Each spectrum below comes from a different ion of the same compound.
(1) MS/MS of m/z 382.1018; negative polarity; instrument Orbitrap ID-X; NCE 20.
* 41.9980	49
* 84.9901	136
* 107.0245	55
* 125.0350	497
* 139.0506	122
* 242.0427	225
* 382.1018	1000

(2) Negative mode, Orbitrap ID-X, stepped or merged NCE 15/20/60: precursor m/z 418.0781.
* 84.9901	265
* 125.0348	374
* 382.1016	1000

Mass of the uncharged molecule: 383.1091 from 382.1018 as [M-H]-, 383.1087 from 418.0781 as [M+Cl]-.
Question: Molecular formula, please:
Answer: C17H16F3N3O4
Question: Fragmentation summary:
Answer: from the [M-H]- precursor, 139.0506 C6H7N2O2-, 125.0350 C5H5N2O2-, 107.0245 C5H3N2O-, 84.9901 CF3O-, 41.9980 CNO-
Question: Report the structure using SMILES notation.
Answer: COC(=O)c1cnn(CC(=O)NC2(c3ccc(OC(F)(F)F)cc3)CC2)c1
